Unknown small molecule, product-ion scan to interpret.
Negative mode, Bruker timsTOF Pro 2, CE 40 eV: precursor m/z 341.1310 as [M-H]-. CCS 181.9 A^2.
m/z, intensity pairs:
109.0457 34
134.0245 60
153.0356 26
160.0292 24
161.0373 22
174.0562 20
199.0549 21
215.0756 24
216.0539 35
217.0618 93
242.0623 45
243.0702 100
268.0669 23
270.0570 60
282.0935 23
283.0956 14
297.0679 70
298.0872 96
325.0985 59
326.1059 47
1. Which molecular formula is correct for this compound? C19H19FN2O3
2. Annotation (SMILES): c1cc(OC)cc(C(=O)NC2CC2)c1NC(=O)c1cc(F)ccc1C
